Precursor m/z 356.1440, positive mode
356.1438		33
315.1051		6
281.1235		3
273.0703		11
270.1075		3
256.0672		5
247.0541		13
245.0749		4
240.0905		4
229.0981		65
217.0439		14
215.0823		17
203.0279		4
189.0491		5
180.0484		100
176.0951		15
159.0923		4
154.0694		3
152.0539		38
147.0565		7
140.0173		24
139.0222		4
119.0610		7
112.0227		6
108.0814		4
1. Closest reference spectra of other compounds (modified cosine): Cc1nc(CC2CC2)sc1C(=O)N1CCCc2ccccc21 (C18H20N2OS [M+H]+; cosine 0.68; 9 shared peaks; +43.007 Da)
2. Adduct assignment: [M+H]+
3. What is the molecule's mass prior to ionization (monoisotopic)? 355.1354
4. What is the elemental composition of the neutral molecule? C19H21N3O2S
5. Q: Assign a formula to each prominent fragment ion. 247.0541 C12H11N2O2S+, 217.0439 C11H9N2OS+, 180.0484 C9H10NOS+, 176.0951 C10H12N2O+, 152.0539 C8H10NS+, 147.0565 C8H7N2O+, 140.0173 C6H6NOS+, 119.0610 C7H7N2+
6. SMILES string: Cc1nc(CC2CC2)sc1C(=O)N1CC(C)C(=O)Nc2ccccc21
7. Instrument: Bruker timsTOF Pro 2
8. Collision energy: 40 eV
